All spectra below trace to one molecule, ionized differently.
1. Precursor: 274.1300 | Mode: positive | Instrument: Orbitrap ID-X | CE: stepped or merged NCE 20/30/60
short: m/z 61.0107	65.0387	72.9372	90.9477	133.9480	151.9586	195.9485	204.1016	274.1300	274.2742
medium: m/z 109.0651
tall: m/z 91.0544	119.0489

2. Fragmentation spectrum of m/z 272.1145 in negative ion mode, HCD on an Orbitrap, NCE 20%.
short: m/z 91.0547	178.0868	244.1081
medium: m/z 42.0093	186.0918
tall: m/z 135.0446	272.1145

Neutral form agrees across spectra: 273.1227 from 274.1300 as [M+H]+, 273.1218 from 272.1145 as [M-H]-.
MolecularFormula:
C13H15N5O2
Note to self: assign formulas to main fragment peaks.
from the [M-H]- precursor, 186.0918 C12H12NO-
What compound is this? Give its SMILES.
Cc1ccc(C(=O)N2CCOC(c3nn[nH]n3)C2)cc1
